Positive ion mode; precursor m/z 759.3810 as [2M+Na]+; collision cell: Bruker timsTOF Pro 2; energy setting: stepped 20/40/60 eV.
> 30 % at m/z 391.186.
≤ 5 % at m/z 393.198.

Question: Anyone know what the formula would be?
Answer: C19H24N6O2
Question: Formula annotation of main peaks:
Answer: 391.186 C19H24N6NaO2+
